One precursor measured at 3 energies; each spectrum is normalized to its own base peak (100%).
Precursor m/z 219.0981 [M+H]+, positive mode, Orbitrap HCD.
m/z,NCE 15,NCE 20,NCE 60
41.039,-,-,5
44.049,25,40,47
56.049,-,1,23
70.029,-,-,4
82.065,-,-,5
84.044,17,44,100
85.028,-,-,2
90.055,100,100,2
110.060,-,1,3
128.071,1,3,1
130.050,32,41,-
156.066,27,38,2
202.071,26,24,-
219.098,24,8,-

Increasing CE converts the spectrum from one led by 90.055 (C3H8NO2+) to one led by 84.044 (C4H6NO+).
Question: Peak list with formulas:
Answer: 202.071 C8H12NO5+; 156.066 C7H10NO3+; 130.050 C5H8NO3+; 90.055 C3H8NO2+; 84.044 C4H6NO+; 56.049 C3H6N+; 44.049 C2H6N+
Question: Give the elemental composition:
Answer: C8H14N2O5
Question: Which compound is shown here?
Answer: Gamma-Glutamylalanine
Question: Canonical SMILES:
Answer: CC(NC(=O)CCC(N)C(=O)O)C(=O)O
